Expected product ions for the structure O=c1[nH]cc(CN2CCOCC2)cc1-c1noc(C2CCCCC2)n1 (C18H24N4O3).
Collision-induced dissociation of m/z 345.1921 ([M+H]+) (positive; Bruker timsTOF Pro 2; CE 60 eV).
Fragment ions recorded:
**LARGE (>30%)** 83.0864 [C6H11+],88.0768 [C4H10NO+],148.0518 [C7H6N3O+],120.0565 [C6H6N3+]
**MEDIUM (5-30%)** 93.0453 [C5H5N2+],105.0460 [C6H5N2+],258.1244 [C14H16N3O2+],133.0409 [C7H5N2O+]
